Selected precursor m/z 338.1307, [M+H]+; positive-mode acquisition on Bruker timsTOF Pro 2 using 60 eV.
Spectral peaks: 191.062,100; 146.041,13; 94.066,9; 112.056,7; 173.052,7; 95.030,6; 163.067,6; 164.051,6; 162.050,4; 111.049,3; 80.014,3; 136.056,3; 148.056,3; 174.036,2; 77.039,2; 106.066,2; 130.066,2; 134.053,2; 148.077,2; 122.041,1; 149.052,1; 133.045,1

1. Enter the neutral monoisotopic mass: 337.1227
2. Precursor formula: C19H17FN3O2+
3. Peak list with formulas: 191.062 C10H8FN2O+; 173.052 C10H6FN2+; 163.067 C9H8FN2+; 95.030 C6H4F+
4. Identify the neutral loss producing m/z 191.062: C9H9NO
5. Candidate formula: C19H16FN3O2
6. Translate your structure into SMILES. O=C(CCn1nc(-c2ccc(F)cc2)ccc1=O)Nc1ccccc1
